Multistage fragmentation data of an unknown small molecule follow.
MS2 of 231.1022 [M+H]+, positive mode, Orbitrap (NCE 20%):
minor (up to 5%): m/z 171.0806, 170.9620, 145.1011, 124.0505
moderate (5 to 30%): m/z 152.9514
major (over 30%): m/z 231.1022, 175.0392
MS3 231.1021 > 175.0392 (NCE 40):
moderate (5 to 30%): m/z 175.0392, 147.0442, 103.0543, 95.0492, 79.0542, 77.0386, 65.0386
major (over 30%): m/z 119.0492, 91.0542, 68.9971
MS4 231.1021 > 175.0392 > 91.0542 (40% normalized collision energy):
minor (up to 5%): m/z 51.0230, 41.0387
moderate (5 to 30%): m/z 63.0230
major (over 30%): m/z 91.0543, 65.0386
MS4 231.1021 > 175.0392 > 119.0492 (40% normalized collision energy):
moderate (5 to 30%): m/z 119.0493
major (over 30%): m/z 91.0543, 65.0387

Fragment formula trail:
C14H15O3+ -(C4H8)-> C10H7O3+ -(C2O2)-> C8H7O+
Q: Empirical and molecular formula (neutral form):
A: C14H14O3
Q: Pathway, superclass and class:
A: Shikimates and Phenylpropanoids; Coumarins; Simple coumarins
Q: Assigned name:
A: Demethylsuberosin
Q: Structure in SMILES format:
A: CC(C)=CCc1cc2ccc(=O)oc2cc1O
Q: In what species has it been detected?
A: Angelica gigas, Brosimum rubescens, Citrus sulcata, Citrus medica and others
